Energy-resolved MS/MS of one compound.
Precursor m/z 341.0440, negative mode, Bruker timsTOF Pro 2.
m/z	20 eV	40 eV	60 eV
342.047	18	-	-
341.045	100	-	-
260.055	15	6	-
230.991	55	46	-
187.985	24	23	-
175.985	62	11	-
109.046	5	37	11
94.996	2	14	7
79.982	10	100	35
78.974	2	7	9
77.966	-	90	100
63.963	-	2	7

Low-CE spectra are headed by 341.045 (C14H14FN2O3S2-); high-CE spectra are headed by 77.966 (NO2S-).
- Adduct: [M-H]-
- Which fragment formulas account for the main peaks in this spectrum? 260.055 C14H11FNOS-, 230.991 C7H7N2O3S2-, 187.985 C6H6NO2S2-, 175.985 C5H6NO2S2-, 109.046 C7H6F-, 94.996 C5H3S-, 79.982 H2NO2S-, 77.966 NO2S-
- Elemental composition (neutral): C14H15FN2O3S2
- Propose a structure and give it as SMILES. NS(=O)(=O)c1ccc(CCNC(=O)Cc2cccc(F)c2)s1
- Library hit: 2-(3-fluorophenyl)-N-[2-(5-sulfamoylthiophen-2-yl)ethyl]acetamide
